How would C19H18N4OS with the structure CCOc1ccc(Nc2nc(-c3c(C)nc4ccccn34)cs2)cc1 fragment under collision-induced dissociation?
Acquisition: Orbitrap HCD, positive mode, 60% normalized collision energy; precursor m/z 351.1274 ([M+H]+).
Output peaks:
157.076	100
322.089	12	C17H14N4OS+
294.094	8
189.048	6	C10H9N2S+
171.079	6
156.068	5
145.076	5
79.021	4
293.087	4	C16H13N4S+
158.071	4
204.060	3
172.040	3
172.087	3
323.097	3	C17H15N4OS+
187.033	2	C10H7N2S+
